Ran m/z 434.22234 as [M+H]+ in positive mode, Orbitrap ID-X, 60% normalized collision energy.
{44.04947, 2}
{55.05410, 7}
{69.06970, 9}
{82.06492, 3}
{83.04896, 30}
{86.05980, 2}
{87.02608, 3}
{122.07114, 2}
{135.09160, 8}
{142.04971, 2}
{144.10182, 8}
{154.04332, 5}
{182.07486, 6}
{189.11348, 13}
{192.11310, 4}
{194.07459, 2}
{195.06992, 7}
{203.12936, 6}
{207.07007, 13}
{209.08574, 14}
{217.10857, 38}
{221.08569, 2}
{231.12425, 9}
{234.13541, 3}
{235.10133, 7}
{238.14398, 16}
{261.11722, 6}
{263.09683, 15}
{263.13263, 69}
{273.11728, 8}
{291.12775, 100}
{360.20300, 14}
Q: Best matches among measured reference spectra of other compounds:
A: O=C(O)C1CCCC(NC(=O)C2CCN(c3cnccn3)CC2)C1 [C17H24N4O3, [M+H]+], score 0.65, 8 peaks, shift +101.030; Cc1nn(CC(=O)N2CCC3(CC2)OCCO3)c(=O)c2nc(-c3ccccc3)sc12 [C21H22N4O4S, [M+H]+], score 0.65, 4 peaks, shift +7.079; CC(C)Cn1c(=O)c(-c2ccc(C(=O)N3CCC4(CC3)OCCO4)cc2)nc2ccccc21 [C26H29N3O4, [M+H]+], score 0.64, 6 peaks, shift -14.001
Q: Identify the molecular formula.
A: C21H31N5O3S
Q: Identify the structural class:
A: Organoheterocyclic compounds / Azaspirodecane derivatives
Q: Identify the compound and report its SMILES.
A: O=C(C1CCN(c2cnc(N3CCSCC3)nc2)CC1)N1CCC2(CC1)OCCO2
Q: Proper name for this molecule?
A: 8-{1-[2-(THIOMORPHOLIN-4-YL)PYRIMIDIN-5-YL]PIPERIDINE-4-CARBONYL}-1,4-DIOXA-8-AZASPIRO[4.5]DECANE
